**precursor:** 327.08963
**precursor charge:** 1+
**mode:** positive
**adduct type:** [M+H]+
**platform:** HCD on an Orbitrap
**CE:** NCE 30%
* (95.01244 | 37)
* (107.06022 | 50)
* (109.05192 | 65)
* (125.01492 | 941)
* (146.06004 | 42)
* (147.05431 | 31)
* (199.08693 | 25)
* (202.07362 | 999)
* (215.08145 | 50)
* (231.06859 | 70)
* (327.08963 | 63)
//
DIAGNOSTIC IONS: 125.01492 = chlorobenzyl
FORMULA: C18H15ClN2O2
SMILES: O=C(Nc1ccc(NCc2ccc(Cl)cc2)cc1)c1ccco1
